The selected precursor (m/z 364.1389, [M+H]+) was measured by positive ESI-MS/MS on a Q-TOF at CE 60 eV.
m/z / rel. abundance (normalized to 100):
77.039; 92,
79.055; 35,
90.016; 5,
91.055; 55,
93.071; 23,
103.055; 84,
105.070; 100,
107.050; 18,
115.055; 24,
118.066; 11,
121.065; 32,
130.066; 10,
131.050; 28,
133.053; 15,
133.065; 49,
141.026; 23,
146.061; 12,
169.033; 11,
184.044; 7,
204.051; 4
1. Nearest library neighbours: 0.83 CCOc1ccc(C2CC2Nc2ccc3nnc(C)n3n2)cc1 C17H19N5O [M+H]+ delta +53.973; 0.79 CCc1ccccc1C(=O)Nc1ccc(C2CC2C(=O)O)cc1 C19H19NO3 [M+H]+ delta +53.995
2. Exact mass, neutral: 363.1307
3. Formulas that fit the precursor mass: C12H22FN7OS2 (+1.4 ppm), C12H22N5O6P (+2.4 ppm), C17H16F3N5O (+2.6 ppm), C13H23FN5O2PS (+6.1 ppm), C11H21F4N5O2S (-9.9 ppm); 85 CHNOPSFCl formulas within 10 ppm
4. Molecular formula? C17H16F3N5O
5. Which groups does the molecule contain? benzene ring; trifluoromethyl
6. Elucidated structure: CCOc1cccc(C2CC2Nc2ccc3nnc(C(F)(F)F)n3n2)c1
